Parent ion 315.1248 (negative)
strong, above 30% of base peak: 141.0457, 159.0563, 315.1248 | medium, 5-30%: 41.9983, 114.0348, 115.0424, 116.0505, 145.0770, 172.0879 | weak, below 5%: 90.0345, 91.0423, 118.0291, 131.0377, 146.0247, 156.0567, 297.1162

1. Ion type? [M-H]-
2. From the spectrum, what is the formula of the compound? C19H16N4O
3. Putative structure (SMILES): Cn1cc(C=NNC(=O)c2cccc3cc[nH]c23)c2ccccc21
4. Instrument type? Orbitrap ID-X, MSn scans merged into one pseudo-MS2
5. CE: stepped or merged NCE 20/30/40/60
